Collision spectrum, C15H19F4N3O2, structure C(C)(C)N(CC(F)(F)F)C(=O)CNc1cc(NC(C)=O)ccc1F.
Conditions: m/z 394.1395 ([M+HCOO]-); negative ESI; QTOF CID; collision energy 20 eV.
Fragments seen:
S (>30%): 308.121 [C15H16F2N3O2-] / 348.133 [C15H18F4N3O2-]
M (5-30%): 328.127 [C15H17F3N3O2-]
Ion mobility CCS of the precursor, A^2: 185.1
